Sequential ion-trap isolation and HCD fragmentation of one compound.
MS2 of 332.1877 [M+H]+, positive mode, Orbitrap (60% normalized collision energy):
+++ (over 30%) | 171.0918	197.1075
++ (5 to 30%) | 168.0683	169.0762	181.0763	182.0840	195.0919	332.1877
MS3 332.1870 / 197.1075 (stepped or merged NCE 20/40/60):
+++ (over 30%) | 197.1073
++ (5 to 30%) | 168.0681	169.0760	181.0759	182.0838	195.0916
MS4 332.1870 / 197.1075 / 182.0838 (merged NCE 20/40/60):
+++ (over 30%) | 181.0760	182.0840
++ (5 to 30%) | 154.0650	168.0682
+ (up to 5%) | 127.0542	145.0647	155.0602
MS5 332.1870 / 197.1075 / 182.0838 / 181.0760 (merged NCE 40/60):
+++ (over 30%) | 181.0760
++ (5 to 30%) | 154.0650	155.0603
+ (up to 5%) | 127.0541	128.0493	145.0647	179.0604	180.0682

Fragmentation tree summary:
C20H22N5+, minus C7H9N3 gives C13H13N2+, minus CH3 gives C12H10N2+, minus H gives C12H9N2+
Elemental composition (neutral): C20H21N5. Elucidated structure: c1cnc2nc(C3CCN(c4ccnc(C5CC5)n4)CC3)ccc2c1.
